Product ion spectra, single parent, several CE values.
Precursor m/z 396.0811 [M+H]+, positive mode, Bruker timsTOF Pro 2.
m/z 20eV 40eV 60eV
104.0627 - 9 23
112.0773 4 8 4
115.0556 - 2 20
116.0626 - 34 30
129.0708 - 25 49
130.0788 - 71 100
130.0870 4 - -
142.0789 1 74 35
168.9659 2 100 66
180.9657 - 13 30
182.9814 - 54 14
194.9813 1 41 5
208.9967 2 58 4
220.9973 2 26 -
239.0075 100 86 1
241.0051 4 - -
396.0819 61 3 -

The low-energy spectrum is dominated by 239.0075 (C11H12BrO+), the high-energy spectrum by 130.0788 (C10H10+).
{"fragments": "239.0075 C11H12BrO+; 220.9973 C11H10Br+; 208.9967 C10H10Br+; 194.9813 C9H8Br+; 182.9814 C8H8Br+; 180.9657 C8H6Br+; 168.9659 C7H6Br+; 142.0789 C11H10+", "formula": "C18H22BrNO4", "smiles": "O=C(O)C1CCN(C(=O)C2(c3cccc(Br)c3)CCOCC2)CC1"}
